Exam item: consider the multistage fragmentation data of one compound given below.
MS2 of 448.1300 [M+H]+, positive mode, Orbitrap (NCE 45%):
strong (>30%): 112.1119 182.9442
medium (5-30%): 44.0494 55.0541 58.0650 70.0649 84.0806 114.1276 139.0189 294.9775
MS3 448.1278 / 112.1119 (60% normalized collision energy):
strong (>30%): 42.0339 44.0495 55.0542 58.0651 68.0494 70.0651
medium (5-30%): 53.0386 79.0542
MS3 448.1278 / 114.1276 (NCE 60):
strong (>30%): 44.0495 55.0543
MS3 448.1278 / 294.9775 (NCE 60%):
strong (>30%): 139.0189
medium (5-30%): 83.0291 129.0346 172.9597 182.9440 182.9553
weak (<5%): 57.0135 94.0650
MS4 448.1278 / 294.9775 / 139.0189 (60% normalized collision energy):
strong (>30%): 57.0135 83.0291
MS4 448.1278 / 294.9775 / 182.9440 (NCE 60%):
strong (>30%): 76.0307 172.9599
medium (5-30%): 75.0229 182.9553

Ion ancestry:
C23H28BrFNO2+, minus C16H14BrFO2 gives C7H14N+
C23H28BrFNO2+, minus C16H12BrFO2 gives C7H16N+
C23H28BrFNO2+, minus C10H19N gives C13H9BrFO2+, minus C6H5Br gives C7H4FO2+
C23H28BrFNO2+, minus C10H19N gives C13H9BrFO2+, minus C6H5FO gives C7H4BrO+
- Formula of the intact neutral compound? C23H27BrFNO2
- Structure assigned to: Ro 48-8071
- Candidate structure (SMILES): C=CCN(C)CCCCCCOc1ccc(C(=O)c2ccc(Br)cc2)c(F)c1
